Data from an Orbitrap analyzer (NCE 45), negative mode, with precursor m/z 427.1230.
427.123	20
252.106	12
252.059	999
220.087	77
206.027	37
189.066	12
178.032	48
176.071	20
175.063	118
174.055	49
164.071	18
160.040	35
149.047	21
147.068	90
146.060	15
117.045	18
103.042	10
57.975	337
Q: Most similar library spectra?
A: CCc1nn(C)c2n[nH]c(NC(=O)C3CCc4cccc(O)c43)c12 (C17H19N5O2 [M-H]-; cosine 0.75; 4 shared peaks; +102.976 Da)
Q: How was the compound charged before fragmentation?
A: [M-H]-
Q: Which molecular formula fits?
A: C24H20N4O2S
Q: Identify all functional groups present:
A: amide; ketone; thioether; benzene ring
Q: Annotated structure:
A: CC(=O)Nc1ccc(C(=O)CSc2nnc(-c3ccccc3)n2-c2ccccc2)cc1
